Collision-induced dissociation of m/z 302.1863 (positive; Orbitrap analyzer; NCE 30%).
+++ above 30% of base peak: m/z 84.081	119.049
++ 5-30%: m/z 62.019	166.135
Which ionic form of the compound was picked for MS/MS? [M+H]+. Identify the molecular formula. C17H23N3O2. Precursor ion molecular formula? C17H24N3O2+. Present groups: amide; tertiary amine; benzene ring; pyrrolidine. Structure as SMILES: Cc1ccc(C(=O)N2CCN(C(=O)CN3CCCC3)C2)cc1.
